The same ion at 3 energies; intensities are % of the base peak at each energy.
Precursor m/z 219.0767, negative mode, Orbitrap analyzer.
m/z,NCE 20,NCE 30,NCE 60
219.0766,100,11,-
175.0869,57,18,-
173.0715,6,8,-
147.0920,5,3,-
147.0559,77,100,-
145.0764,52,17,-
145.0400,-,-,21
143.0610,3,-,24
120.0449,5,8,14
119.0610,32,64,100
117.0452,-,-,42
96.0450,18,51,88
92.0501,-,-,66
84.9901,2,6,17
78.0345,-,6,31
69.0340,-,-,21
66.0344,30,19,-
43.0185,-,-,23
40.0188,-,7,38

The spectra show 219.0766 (C11H11N2O3-) as the strongest signal at low energy, with 119.0610 (C7H7N2-) taking its place at high energy.
{"adduct": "[M-H]-", "formula": "C11H12N2O3", "smiles": "O=C(O)C1CCCN1C(=O)c1ccncc1"}
